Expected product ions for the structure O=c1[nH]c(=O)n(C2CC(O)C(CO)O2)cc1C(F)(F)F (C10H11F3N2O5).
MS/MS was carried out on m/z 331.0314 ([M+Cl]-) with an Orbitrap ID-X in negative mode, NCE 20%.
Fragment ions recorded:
idx | m/z | Height | annotation
:--- | :--- | :--- | :---
1 | 179.007 | 100 | 
2 | 252.048 | 3 | C9H9F3NO4-
3 | 295.053 | 82 | C10H10F3N2O5-
